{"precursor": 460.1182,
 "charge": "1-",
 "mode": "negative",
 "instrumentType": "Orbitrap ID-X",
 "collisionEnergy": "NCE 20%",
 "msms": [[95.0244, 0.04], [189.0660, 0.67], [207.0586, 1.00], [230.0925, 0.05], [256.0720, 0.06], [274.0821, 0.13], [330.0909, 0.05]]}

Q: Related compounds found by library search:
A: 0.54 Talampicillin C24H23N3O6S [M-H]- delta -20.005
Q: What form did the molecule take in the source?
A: [M-H]-
Q: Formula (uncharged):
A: C21H23N3O7S
Q: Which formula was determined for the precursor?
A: C21H22N3O7S-
Q: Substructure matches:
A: ester; amide; lactam; primary amine; thioether; benzene ring
Q: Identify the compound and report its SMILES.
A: Cc1oc(=O)oc1COC(=O)C1N2C(=O)C(NC(=O)C(N)c3ccccc3)C2SC1(C)C
Q: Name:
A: Lenampicillin
